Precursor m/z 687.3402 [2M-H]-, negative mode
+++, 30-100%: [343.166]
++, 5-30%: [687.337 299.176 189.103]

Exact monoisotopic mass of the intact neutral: 344.1736. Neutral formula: C19H24N2O4. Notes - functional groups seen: carboxylic acid, amide, benzene ring, pyrrolidine. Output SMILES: O=C(O)c1cccc(C(=O)NC2CCN(C(=O)C3CCCCC3)C2)c1. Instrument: Bruker timsTOF Pro 2. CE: 20/40/60 eV combined. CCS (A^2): 267.5.
